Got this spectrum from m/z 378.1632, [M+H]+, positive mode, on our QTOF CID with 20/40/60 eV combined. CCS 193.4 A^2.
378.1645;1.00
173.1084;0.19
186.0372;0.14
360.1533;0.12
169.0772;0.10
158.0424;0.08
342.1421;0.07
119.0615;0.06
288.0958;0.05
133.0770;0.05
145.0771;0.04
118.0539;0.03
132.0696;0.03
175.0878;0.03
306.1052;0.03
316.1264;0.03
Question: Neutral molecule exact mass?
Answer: 377.1551
Question: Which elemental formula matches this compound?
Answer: C19H21F2N3O3
Question: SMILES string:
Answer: O=C(Nc1ccccc1N1CCC(O)CC1)c1ccnc(OCC(F)F)c1
